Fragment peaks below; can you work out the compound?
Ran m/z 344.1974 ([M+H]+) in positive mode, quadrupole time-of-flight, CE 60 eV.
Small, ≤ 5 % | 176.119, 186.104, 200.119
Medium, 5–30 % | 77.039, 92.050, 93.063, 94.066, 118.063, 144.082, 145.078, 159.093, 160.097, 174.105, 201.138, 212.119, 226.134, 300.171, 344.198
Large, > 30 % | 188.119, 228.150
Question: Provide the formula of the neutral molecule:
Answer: C19H25N3O3
Question: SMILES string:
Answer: O=C(O)C1CN(c2cc(C3CC3)nc(C3CC3)n2)CC1C1CCOC1
Question: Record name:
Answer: rac-(3R,4R)-1-(2,6-dicyclopropylpyrimidin-4-yl)-4-(oxolan-3-yl)pyrrolidine-3-carboxylic acid
